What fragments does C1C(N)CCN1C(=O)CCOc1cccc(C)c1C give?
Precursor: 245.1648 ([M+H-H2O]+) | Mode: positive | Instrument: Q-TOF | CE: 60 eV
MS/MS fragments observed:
    70.066 : 6 C4H8N+
    77.040 : 30 C6H5+
    78.048 : 5 C6H6+
    83.061 : 5 C4H7N2+
    84.070 : 6 C4H8N2+
    91.055 : 100 C7H7+
    103.055 : 35 C8H7+
    104.063 : 25 C8H8+
    115.055 : 29 C9H7+
    117.070 : 28 C9H9+
    119.086 : 27 C9H11+
Ion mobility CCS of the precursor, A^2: 178.8
